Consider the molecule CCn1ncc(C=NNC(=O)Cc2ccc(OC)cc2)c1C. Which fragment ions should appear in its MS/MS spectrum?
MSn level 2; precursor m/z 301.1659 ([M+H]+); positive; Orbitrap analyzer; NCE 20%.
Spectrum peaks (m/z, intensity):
Product m/z:
111.0916, 121.0648, 136.0869, 138.1026, 153.1134, 164.0707, 166.0863, 301.1663
Relative:
7, 11, 38, 2, 39, 11, 4, 100
